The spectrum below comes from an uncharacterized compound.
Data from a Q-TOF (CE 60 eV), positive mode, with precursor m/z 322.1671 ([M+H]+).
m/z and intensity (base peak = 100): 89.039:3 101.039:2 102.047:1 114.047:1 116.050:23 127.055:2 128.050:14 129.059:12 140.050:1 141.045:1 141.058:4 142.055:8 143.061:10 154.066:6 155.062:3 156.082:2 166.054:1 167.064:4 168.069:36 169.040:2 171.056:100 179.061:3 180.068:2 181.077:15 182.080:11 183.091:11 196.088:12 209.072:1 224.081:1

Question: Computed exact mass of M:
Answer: 321.1590
Question: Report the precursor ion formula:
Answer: C18H20N5O+
Question: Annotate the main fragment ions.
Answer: 129.059 C9H7N+, 128.050 C9H6N+
Question: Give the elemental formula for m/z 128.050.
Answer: C9H6N+
Question: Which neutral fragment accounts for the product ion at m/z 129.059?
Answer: C9H13N4O
Question: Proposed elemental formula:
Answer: C18H19N5O
Question: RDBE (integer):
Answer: 12
Question: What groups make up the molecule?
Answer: amide; benzene ring; pyridine
Question: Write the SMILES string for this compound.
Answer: Cc1c(C(=O)NCC2CCC2)nnn1-c1cccc2ncccc12
